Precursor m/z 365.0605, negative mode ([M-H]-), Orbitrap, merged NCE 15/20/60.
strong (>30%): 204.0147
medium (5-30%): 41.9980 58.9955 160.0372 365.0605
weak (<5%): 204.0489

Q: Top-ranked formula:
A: C14H17F3N2O2S2
Q: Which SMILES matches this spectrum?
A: O=C(NCC1(O)CSCCSC1)Nc1ccc(C(F)(F)F)cc1
